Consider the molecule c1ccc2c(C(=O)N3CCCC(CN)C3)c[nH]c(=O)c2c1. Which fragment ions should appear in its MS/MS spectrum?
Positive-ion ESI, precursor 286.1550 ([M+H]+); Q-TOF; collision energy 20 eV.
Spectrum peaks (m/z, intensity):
masses: [98.0969, 115.1235, 141.1029, 172.0401, 269.1289, 286.1556]
heights: [8, 100, 10, 33, 11, 39]
ion: ["C6H12N+", "C6H15N2+", "C7H13N2O+", "C10H6NO2+", "C16H17N2O2+", "C16H20N3O2+"]
Collision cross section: 171.2
